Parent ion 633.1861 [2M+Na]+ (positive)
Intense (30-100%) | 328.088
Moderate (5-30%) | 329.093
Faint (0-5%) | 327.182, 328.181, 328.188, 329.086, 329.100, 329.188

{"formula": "C12H14F3N3O3", "instrument": "Bruker timsTOF Pro 2", "collision_energy": "20 eV", "ccs": "245.1"}
